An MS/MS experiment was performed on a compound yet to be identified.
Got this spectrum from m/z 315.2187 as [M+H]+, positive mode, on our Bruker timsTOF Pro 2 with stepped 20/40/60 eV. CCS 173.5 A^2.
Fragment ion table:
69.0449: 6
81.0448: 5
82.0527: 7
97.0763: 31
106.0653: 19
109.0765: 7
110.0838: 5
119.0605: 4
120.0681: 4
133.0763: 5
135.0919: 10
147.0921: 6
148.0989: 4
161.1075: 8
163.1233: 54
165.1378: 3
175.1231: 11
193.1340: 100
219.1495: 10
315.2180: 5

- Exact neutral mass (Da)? 314.2107
- How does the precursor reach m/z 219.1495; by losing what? C5H8N2
- Which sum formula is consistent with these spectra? C18H26N4O
- Resolved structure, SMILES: CCn1ccnc1C(NCc1cccnc1C)C1CCOCC1
